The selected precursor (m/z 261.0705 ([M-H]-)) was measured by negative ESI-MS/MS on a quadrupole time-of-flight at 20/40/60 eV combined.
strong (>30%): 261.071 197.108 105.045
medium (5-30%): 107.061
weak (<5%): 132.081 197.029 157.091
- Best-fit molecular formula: C13H14N2O2S
- Resolved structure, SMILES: Cc1ccc(S(=O)(=O)Nc2cc(C)ccn2)cc1
